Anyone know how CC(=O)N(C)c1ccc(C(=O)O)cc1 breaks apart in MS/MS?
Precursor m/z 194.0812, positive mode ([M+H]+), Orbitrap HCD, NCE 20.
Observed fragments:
56.0494 <4> | 108.0807 <28> | 134.0601 <4> | 150.0914 <7> | 152.0706 <13> | 194.0812 <100>
